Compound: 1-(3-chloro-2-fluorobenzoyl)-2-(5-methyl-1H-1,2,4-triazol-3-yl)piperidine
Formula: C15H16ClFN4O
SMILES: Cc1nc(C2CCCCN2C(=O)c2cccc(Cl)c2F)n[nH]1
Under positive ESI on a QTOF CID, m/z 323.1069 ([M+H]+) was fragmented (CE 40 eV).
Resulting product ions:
ABUNDANT (> 30 %): 156.986 [C7H3ClFO+] | LESS ABUNDANT (5–30 %): 128.991 [C6H3ClF+] 150.104 | LOW ABUNDANCE (≤ 5 %): 122.072 138.104
CCS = 173.9
